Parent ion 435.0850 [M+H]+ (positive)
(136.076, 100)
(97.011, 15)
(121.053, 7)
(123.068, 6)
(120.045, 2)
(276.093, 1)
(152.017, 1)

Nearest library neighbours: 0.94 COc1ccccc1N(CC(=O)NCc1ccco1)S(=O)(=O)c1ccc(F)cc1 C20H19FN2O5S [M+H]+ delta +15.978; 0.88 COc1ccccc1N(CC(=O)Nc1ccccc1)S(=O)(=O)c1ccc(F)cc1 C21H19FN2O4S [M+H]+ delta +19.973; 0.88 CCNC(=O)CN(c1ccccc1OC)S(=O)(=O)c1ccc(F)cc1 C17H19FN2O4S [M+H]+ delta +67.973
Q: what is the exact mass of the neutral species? 434.0770
Candidate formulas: C20H19FN2O4S2 (+1.6 ppm), C21H20FO5PS (+5.6 ppm), C10H20ClF4N4O6P (+7.4 ppm); 331 CHNOPSFCl formulas within 10 ppm
What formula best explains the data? C20H19FN2O4S2
Identify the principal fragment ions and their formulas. 123.068 C7H9NO+, 121.053 C7H7NO+, 97.011 C5H5S+
Canonical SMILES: COc1ccccc1N(CC(=O)NCc1cccs1)S(=O)(=O)c1ccc(F)cc1
Instrument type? Bruker timsTOF Pro 2
Which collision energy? 40 eV
CCS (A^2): 196.0
